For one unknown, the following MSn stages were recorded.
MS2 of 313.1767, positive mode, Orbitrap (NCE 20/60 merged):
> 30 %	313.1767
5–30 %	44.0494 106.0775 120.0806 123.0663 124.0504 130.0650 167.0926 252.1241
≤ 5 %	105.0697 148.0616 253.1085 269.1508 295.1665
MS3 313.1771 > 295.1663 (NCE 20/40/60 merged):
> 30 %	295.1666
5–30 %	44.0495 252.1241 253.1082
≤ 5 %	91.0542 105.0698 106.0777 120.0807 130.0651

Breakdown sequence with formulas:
C16H21N6O+ -(H2O)-> C16H19N6+
How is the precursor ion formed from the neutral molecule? [M+H]+. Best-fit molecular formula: C16H20N6O. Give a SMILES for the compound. n1cc2c(NCCO)nc(Nc3cc(C)cc(C)c3)nc2n1C.
